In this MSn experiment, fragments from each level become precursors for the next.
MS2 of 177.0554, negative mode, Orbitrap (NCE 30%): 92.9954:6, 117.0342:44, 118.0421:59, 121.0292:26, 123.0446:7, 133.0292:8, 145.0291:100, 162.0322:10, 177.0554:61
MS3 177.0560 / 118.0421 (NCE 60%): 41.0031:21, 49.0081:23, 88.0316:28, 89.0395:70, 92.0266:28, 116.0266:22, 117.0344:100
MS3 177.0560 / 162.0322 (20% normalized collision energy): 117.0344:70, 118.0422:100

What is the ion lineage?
C10H9O3-, minus C2H3O2 gives C8H6O-
C10H9O3-, minus CH3 gives C9H6O3-
1. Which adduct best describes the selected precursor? [M-H]-
2. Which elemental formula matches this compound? C10H10O3
3. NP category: Shikimates and Phenylpropanoids > Phenylpropanoids (C6-C3) > Cinnamic acids and derivatives
4. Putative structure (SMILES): COC(=O)C=Cc1ccc(O)cc1
5. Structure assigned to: Methyl 4-hydroxycinnamate
